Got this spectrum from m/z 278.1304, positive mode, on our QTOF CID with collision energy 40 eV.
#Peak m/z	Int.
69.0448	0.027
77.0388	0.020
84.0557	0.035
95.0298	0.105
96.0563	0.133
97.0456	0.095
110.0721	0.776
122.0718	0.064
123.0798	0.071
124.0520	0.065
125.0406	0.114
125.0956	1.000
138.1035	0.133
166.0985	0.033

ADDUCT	[M+H]+
CANDIDATE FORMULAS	C14H16FN3O2 (+1.7 ppm), C8H18F3N3O4 (-6.6 ppm), C9H19N5O3S (+8.2 ppm); 17 CHNOPSFCl formulas within 10 ppm
FORMULA	C14H16FN3O2
FRAGMENTS	125.0406 C7H6FO+; 122.0718 C6H8N3+; 97.0456 C6H6F+; 95.0298 C6H4F+; 84.0557 C3H6N3+
GROUPS	amide, benzene ring, pyrazole, aryl fluoride
NAME	2-(4-fluorophenoxy)-N-[3-(propan-2-yl)-1H-pyrazol-5-yl]acetamide
SMILES	c1cc(OCC(=O)Nc2cc(C(C)C)n[nH]2)ccc1F
